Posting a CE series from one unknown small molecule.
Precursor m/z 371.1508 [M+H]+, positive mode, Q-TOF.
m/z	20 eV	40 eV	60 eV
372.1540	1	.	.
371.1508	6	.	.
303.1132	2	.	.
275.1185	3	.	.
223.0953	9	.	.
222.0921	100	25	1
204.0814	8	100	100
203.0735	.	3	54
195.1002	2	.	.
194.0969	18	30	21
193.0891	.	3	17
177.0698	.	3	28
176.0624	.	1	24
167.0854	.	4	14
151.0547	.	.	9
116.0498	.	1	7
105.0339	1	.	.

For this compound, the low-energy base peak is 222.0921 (C15H12NO+) and the high-energy base peak is 204.0814 (C15H10N+).
Label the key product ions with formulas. 222.0921 C15H12NO+, 204.0814 C15H10N+, 203.0735 C15H9N+, 194.0969 C14H12N+, 193.0891 C14H11N+, 177.0698 C14H9+, 176.0624 C14H8+, 167.0854 C13H11+
Neutral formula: C22H18N4O2
SMILES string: O=C(c1cc(Cn2cccn2)on1)N1CC(c2ccccc2)c2ccccc21
Name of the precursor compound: 3-phenyl-1-{5-[(1H-pyrazol-1-yl)methyl]-1,2-oxazole-3-carbonyl}-2,3-dihydro-1H-indole
